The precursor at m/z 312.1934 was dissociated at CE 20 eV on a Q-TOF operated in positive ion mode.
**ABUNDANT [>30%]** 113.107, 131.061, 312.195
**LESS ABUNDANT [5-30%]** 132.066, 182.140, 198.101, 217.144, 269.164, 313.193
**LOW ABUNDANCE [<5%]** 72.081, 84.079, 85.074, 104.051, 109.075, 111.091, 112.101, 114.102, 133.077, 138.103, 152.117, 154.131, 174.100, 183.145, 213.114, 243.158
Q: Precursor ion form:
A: [M+H]+
Q: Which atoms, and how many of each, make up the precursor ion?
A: C16H22N7+
Q: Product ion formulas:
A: 217.144 C12H17N4+; 198.101 C12H12N3+; 182.140 C8H16N5+; 131.061 C8H7N2+; 113.107 C6H13N2+
Q: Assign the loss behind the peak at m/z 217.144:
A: C4H5N3
Q: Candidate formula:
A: C16H21N7
Q: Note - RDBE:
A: 10
Q: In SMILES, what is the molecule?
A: CN(C)C1CN(Cc2ccc3cn[nH]c3c2)CC1n1ccnn1
